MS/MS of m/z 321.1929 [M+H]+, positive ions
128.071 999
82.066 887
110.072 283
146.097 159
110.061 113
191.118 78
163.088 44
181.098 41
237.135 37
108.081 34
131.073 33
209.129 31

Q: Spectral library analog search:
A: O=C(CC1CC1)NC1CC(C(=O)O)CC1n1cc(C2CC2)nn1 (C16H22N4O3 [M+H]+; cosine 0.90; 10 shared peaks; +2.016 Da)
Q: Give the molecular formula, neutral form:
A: C16H24N4O3
Q: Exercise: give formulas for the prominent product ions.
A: 128.071 C6H10NO2+; 110.072 C5H8N3+; 82.066 C5H8N+
Q: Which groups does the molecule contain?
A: carboxylic acid, amide
Q: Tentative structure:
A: CC(C)CC(=O)NC1CC(C(=O)O)CC1n1cc(C2CC2)nn1
Q: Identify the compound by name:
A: (3S,4R)-3-(4-cyclopropyl-1H-1,2,3-triazol-1-yl)-4-(3-methylbutanamido)cyclopentane-1-carboxylic acid
Q: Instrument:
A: Bruker timsTOF Pro 2
Q: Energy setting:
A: 40 eV
Q: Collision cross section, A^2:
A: 174.6
